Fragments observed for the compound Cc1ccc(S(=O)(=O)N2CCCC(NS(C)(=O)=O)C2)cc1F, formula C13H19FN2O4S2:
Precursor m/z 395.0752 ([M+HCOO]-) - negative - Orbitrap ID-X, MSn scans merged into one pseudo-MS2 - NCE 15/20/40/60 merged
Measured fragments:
- MAJOR [over 30%]: 93.996 [CH4NO2S-],109.045 [C7H6F-],349.069 [C13H18FN2O4S2-]
- MODERATE [5 to 30%]: 78.985 [CH3O2S-],124.056,173.007 [C7H6FO2S-],188.018
- MINOR [up to 5%]: 44.998,63.962 [O2S-],78.973 [HNO2S-],177.070 [C6H13N2O2S-]
